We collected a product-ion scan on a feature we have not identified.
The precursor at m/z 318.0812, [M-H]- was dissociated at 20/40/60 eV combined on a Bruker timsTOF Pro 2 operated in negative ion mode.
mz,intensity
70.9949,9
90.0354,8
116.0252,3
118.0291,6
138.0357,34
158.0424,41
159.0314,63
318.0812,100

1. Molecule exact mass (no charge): 319.0881
2. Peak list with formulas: 159.0314 C7H3N4O-, 158.0424 C7H6F2NO-, 138.0357 C7H5FNO-, 118.0291 C7H4NO-, 90.0354 C6H4N-
3. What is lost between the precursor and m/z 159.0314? C7H7F2NO
4. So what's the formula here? C14H11F2N5O2
5. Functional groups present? amide; pyrazole; pyrimidine
6. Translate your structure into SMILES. O=C(Nc1ccn2nccc2n1)c1oc(C2CC2)nc1C(F)F
7. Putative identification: 2-cyclopropyl-4-(difluoromethyl)-N-{pyrazolo[1,5-a]pyrimidin-5-yl}-1,3-oxazole-5-carboxamide
